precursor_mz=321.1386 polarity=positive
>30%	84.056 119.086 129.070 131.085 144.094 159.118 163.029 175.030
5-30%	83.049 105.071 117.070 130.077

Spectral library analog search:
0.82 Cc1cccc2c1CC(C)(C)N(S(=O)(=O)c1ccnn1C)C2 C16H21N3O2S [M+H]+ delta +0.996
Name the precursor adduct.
[M+H]+
What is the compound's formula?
C15H20N4O2S
Proposed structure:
O=S(=O)(c1nncn1C)N1CCC(c2ccc(C)cc2C)C1
Instrument:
Bruker timsTOF Pro 2
Collision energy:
40 eV
Collision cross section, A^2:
165.2
